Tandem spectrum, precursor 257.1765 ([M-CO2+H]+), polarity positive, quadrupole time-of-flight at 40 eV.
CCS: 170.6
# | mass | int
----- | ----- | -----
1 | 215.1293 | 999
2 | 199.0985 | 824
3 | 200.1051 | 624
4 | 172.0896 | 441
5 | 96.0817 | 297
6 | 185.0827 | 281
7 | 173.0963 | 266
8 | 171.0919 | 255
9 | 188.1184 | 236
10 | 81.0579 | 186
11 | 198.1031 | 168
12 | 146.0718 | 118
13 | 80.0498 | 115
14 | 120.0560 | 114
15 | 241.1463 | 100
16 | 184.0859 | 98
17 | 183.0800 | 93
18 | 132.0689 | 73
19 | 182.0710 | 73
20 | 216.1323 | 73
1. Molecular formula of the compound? C16H20N4O2
2. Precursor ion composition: C15H21N4+
3. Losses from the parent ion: C3H6 (propene) to 215.1293
4. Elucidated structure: CC(C)c1nc(C=Cc2cnn(C(C)C)c2)ncc1C(=O)O
